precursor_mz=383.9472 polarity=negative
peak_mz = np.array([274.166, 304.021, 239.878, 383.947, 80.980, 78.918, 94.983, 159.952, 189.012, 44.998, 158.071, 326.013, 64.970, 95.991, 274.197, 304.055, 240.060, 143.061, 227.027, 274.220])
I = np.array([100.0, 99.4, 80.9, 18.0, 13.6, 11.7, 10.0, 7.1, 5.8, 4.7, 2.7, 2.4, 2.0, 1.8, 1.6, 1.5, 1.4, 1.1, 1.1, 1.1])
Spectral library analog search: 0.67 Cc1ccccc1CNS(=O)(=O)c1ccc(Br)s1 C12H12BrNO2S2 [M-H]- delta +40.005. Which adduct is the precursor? [M-H]-. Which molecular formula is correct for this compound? C13H12BrN3O2S2. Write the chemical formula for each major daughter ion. 304.021 C13H10N3O2S2-; 239.878 C4H3BrNO2S2-; 80.980 C4HS-; 78.918 Br-. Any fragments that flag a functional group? 78.918 = bromide. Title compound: 5-BROMO-N-(2-{1H-PYRROLO[2,3-B]PYRIDIN-3-YL}ETHYL)THIOPHENE-2-SULFONAMIDE. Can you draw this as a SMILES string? O=S(=O)(NCCc1c[nH]c2ncccc12)c1ccc(Br)s1. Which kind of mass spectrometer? Orbitrap ID-X. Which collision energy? 30% (normalized).
